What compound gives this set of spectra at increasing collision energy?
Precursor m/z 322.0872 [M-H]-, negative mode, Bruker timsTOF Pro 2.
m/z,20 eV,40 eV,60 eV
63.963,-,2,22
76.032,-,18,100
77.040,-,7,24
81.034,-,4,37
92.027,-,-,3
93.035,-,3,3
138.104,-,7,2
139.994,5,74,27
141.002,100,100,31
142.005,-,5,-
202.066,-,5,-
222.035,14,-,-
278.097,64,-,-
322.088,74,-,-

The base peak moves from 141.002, C6H5O2S-, at the lowest energy to 76.032, C6H4-, at the highest.
Fragments: 278.097 C13H16N3O2S-, 222.035 C9H8N3O2S-, 141.002 C6H5O2S-, 77.040 C6H5-, 76.032 C6H4-, 63.963 O2S-
Formula: C14H17N3O4S
Smiles: c1c(NS(=O)(=O)c2ccc(C(=O)O)cc2)cnn1C(C)(C)C
